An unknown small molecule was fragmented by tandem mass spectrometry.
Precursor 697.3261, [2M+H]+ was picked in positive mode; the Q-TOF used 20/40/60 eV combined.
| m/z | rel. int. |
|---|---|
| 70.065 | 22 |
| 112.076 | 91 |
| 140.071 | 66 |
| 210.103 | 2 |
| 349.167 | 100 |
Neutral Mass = 348.1586
Precursor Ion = C40H41N8O4+
Diagnostic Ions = 70.065 = pyrrolinium (proline/pyrrolidine immonium)
Formula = C20H20N4O2
Smiles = CC(=O)N1CCCC1C(=O)Nc1ccc(-n2ncc3ccccc32)cc1
